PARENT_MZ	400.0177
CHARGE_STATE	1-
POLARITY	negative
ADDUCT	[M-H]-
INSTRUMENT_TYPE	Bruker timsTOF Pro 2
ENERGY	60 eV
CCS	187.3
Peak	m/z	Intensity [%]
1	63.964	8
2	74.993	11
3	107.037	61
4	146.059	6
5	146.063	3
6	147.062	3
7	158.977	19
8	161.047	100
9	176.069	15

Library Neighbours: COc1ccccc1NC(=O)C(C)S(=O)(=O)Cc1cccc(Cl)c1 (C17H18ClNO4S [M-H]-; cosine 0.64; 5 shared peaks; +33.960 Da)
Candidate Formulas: C10H16ClF3NO8P (-1.1 ppm), C17H17Cl2NO4S (-1.4 ppm), C14H11NO13 (+4.8 ppm), C16H8FN5O5S (+4.9 ppm); 221 CHNOPSFCl formulas within 10 ppm
Formula: C17H17Cl2NO4S
Fragments: 161.047 C9H7NO2-, 158.977 C7H5Cl2-, 146.059 C9H8NO-, 107.037 C6H5NO-, 74.993 C2H3OS-, 63.964 O2S-
Smiles: COc1ccccc1NC(=O)C(C)S(=O)(=O)Cc1ccc(Cl)c(Cl)c1
